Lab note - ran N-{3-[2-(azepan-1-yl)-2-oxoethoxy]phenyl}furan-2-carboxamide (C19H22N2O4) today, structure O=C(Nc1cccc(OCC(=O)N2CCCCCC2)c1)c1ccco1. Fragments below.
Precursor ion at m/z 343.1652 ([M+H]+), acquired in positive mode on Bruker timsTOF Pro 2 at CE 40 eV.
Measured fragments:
mz_values = [98.0966, 95.0129, 112.1124, 84.0809, 126.0916, 100.1124, 148.0395, 325.1554, 216.0657, 188.0711, 140.1078, 70.0659, 244.0608, 112.0762, 81.0704, 170.0603, 141.1156, 97.0884, 175.0626, 99.0674];
intensity_values = [100, 84, 47, 40, 33, 17, 13, 8, 7, 7, 6, 4, 4, 3, 3, 3, 3, 3, 2, 2];
ion = ["C6H12N+", "C5H3O2+", "C7H14N+", "C5H10N+", "C7H12NO+", "C6H14N+", "C8H6NO2+", "C19H21N2O3+", "C12H10NO3+", "C11H10NO2+", "C8H14NO+", "C4H8N+", "C13H10NO4+", "C6H10NO+", "C6H9+", "C11H8NO+", "C8H15NO+", "C6H11N+", "C10H9NO2+", "C5H9NO+"]
